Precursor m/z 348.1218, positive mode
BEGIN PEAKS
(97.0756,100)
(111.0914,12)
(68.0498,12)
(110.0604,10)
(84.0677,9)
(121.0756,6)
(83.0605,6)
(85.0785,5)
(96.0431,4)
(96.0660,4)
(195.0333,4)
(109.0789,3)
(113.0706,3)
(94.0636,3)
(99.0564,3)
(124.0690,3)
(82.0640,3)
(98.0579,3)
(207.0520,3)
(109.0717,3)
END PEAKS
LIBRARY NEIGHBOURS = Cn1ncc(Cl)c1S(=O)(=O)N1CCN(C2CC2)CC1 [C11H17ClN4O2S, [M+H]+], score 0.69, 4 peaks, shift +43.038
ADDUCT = [M+H]+
FORMULA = C16H18ClN5O2
FRAGMENTS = 111.0914 C6H11N2+; 110.0604 C6H8NO+; 97.0756 C5H9N2+; 84.0677 C4H8N2+; 68.0498 C4H6N+
GROUPS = lactam, secondary amine, tertiary amine, benzene ring, aryl chloride
SMILES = c1(Cl)cccc(-c2noc(CN3CCNC(=O)CC34CNC4)n2)c1
INSTRUMENT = Bruker timsTOF Pro 2
COLLISION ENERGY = 60 eV
CCS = 187.1
